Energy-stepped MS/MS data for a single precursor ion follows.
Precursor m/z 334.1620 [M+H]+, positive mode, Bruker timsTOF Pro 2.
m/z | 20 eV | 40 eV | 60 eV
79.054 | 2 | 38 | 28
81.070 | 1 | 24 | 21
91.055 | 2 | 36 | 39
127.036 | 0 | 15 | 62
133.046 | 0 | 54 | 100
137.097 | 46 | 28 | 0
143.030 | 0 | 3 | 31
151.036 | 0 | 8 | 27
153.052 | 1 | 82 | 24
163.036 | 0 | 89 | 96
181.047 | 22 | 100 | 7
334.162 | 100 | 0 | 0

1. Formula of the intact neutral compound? C19H21F2NO2
2. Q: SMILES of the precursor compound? O=C(NC1C2CCOC2C12CCC2)C1CC1c1cccc(F)c1F
